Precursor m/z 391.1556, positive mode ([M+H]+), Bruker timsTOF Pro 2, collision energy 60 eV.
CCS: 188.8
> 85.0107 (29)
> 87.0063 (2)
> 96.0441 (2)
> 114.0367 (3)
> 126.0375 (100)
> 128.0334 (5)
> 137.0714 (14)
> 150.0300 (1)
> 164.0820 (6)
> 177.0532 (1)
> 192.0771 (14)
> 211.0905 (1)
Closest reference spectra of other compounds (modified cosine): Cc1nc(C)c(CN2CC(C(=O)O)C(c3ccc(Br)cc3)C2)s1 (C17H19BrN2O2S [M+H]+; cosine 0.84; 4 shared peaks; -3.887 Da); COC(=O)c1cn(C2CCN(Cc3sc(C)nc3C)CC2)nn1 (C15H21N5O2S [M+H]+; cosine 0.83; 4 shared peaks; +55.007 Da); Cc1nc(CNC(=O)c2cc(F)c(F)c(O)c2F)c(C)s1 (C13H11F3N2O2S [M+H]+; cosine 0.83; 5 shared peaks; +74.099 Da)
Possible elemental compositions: C17H22N6O3S (+2.3 ppm), C16H25Cl2FN6 (-4.8 ppm), C14H32ClN2O4PS (-6.6 ppm), C10H27N6O6PS (+8.4 ppm); 126 CHNOPSFCl formulas within 10 ppm
Provide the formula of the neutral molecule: C17H22N6O3S
Major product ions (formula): 192.0771 C9H10N3O2+, 126.0375 C6H8NS+
Rings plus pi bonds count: 10
2D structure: Cc1nc(CCNC(=O)CCCn2cnc3c2c(=O)n(C)c(=O)n3C)cs1
